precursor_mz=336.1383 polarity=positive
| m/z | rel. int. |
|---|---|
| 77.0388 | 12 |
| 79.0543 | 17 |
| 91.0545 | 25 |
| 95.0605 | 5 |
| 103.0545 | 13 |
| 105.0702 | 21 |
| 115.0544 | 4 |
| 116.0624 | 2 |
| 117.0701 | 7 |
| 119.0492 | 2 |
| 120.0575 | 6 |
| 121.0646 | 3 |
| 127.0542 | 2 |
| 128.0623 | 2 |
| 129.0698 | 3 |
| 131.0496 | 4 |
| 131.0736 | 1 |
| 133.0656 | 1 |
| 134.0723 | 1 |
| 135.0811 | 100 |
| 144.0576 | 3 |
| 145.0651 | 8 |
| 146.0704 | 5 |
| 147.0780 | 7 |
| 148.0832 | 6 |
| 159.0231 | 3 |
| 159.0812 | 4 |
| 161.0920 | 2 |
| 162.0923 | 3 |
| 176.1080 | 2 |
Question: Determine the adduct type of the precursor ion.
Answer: [M+H]+
Question: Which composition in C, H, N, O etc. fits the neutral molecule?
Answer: C16H21N3O3S
Question: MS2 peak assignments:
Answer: 145.0651 C10H9O+; 135.0811 C9H11O+; 117.0701 C9H9+; 105.0702 C8H9+; 103.0545 C8H7+; 91.0545 C7H7+; 79.0543 C6H7+; 77.0388 C6H5+
Question: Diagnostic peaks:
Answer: 91.0545 = benzyl/tropylium; 77.0388 = phenyl
Question: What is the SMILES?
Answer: COc1ccc2c(c1)N(S(=O)(=O)c1cn(C)c(C)n1)CCCC2
Question: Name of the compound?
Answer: 1-[(1,2-dimethyl-1H-imidazol-4-yl)sulfonyl]-8-methoxy-2,3,4,5-tetrahydro-1H-1-benzazepine
Question: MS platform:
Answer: Bruker timsTOF Pro 2
Question: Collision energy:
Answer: 60 eV
Question: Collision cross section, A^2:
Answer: 169.5
